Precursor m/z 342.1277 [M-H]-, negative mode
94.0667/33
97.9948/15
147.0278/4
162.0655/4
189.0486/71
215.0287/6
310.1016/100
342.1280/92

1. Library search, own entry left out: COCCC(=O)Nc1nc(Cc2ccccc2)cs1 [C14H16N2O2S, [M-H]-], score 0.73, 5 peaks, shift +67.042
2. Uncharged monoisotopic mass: 343.1354
3. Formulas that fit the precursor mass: C18H21N3O2S (-1.4 ppm), C12H20F3N3O5 (-1.5 ppm), C19H22NO3P (+3.6 ppm), C13H24F3N3S2 (-4.1 ppm), C15H23Cl2N5 (+5.6 ppm); 58 CHNOPSFCl formulas within 10 ppm
4. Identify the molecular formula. C18H21N3O2S
5. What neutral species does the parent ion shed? CH4O (methanol) to 310.1016
6. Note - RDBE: 10
7. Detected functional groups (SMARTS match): methoxy, urea, benzene ring, thiazole
8. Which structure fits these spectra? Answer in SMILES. COCC1=CCN(C(=O)Nc2nc(Cc3ccccc3)cs2)CC1
9. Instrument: Bruker timsTOF Pro 2
10. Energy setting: 20/40/60 eV combined
11. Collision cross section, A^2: 266.2
